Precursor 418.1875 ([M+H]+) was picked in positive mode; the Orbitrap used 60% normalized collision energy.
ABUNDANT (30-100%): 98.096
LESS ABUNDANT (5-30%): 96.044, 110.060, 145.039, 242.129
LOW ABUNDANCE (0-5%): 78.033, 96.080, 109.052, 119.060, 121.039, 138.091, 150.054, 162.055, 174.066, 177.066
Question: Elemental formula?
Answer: C23H23N5O3
Question: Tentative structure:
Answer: COc1ccc2c(=O)n(CC3CCN(c4cc(=O)n5ccccc5n4)CC3)cnc2c1
